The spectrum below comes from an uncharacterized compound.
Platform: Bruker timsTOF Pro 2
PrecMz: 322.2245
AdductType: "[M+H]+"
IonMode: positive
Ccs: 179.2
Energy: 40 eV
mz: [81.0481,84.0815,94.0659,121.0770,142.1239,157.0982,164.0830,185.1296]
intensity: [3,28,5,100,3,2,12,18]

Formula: C16H27N5O2
Smiles: C1CCC(NC(=O)N2CCC(N(C)CCO)C2C)c2ccnn21
